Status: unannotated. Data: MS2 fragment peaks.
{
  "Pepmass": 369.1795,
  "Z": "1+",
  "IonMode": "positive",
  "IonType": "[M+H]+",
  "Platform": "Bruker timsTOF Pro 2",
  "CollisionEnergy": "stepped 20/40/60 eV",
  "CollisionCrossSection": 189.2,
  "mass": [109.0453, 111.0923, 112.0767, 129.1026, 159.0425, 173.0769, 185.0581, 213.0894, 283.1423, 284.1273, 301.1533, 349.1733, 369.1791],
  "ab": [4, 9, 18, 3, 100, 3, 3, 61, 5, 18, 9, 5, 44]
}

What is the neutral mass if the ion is [M+H]+? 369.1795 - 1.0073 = 368.1722 Da.
formula_candidates=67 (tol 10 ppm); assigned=C19H23F3N2O2; error=+2.9 ppm; rdbe=8
Observed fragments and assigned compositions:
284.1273 C15H17F3NO+, loss of C4H7NO
213.0894 C12H12F3+, loss of C7H12N2O2
159.0425 C8H6F3+, loss of C11H18N2O2
112.0767 C6H10NO+, loss of C13H14F3NO
111.0923 C6H11N2+, loss of C13H13F3O2
Substructures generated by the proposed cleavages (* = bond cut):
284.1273 *CCNC(=O)C1(c2cccc(C(F)(F)F)c2)CCCC1
213.0894 *C1(c2cccc(C(F)(F)F)c2)CCCC1
112.0767 *CCNC(=O)C1CC1
The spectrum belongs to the C19H23F3N2O2 compound C(CNC(=O)C1CC1)NC(=O)C1(c2cccc(C(F)(F)F)c2)CCCC1.
